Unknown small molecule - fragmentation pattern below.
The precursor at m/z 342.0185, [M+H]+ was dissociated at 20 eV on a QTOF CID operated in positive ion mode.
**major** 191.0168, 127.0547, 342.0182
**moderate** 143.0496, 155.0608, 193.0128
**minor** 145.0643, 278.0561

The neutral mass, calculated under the [M+H]+ assumption, is 342.0185 - 1.0073 = 341.0112 Da.
Formula: C13H9F2N3O2S2, +2.3 ppm, RDBE 10 (one of 106 candidates at 10 ppm).
How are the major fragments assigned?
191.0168 C10H7O2S+, loss of C3H3F2N3S
127.0547 C10H7+, loss of C3H3F2N3O2S2
Annotated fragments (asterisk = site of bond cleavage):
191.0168 *S(=O)(=O)c1cccc2ccccc12
127.0547 *c1cccc2ccccc12
Confirmed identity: N-[5-(difluoromethyl)-1,3,4-thiadiazol-2-yl]naphthalene-1-sulfonamide, C13H9F2N3O2S2, O=S(=O)(Nc1nnc(C(F)F)s1)c1cccc2ccccc12
